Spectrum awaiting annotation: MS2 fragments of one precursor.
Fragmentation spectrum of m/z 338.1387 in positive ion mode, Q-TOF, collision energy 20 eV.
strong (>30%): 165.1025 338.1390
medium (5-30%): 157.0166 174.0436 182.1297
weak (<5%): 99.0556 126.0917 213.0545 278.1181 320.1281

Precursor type [M+H]+; M(neutral) = 338.1387 - 1.0073 = 337.1314 Da.
Mass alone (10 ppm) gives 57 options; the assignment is C15H20ClN5O2, error +2.6 ppm, RDBE 8.
Breaking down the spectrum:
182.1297 C9H16N3O+, loss of C6H5ClN2O
174.0436 C6H9ClN3O+, loss of C9H12N2O
165.1025 C9H13N2O+, loss of C6H8ClN3O
157.0166 C6H6ClN2O+, loss of C9H15N3O
Fragment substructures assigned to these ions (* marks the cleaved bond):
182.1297 *NC1CCC(Cc2nnc(C)o2)C1
174.0436 *NC(=O)c1[nH]nc(CC)c1Cl
165.1025 *C1CCC(Cc2nnc(C)o2)C1
157.0166 *C(=O)c1[nH]nc(CC)c1Cl
The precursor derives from 4-chloro-3-ethyl-N-[(1S,3R)-3-[(5-methyl-1,3,4-oxadiazol-2-yl)methyl]cyclopentyl]-1H-pyrazole-5-carboxamide (C15H20ClN5O2), SMILES CCc1n[nH]c(C(=O)NC2CCC(Cc3nnc(C)o3)C2)c1Cl.
